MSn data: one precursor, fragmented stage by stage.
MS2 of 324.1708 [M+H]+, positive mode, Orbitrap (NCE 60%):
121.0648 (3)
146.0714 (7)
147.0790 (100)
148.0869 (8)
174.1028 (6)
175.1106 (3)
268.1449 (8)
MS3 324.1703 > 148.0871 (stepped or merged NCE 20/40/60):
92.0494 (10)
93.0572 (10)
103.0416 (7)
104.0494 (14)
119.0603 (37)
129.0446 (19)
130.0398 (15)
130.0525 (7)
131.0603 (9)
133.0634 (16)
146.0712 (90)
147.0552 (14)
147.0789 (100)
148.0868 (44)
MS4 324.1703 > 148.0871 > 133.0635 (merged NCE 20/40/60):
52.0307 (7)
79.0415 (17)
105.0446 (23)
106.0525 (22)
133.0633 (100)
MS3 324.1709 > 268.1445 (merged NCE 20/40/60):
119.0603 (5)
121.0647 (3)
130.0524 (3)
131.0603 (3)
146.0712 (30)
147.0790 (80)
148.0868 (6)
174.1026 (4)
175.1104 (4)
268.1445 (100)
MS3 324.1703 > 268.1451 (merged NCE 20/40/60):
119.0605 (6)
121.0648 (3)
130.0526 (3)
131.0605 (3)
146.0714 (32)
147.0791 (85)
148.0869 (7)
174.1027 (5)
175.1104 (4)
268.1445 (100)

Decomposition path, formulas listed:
C19H22N3O2+ -(C11H12O2)-> C8H10N3+ -(CH3)-> C7H7N3+
C19H22N3O2+ -(C3H4O)-> C16H18N3O+
C19H22N3O2+ -(C3H4O)-> C16H18N3O+
{"formula": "C19H21N3O2", "smiles": "CCC(=O)N=c1n(C)c2ccccc2n1CCOc1ccccc1"}
